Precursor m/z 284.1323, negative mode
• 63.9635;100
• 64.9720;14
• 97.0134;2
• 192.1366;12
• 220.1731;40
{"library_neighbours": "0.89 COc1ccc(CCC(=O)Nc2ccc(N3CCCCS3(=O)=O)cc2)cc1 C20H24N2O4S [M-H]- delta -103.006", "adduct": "[M-H]-", "candidate_formulas": "C14H23NO3S (-1.0 ppm), C15H16FN5 (+2.1 ppm), C9H18F3N5O2 (-5.9 ppm), C12H20FN5S (-9.7 ppm); 22 CHNOPSFCl formulas within 10 ppm", "formula": "C14H23NO3S", "smiles": "O=C(NC1CCC2(CC1)CC2)C1CCS(=O)(=O)CC1", "instrument": "Bruker timsTOF Pro 2", "collision_energy": "40 eV", "ccs": "170.5"}
